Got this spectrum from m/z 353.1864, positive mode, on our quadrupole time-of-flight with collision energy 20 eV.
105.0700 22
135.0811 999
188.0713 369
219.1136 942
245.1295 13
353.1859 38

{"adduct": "[M+H]+", "formula": "C21H24N2O3", "fragments": "219.1136 C12H15N2O2+, 188.0713 C11H10NO2+, 135.0811 C9H11O+", "rdbe": "11", "name": "N-[1-(2-methoxyphenyl)ethyl]-N-methyl-3-(2-oxopyrrolidin-1-yl)benzamide", "smiles": "O(C)c1ccccc1C(C)N(C)C(=O)c1cccc(N2CCCC2=O)c1"}
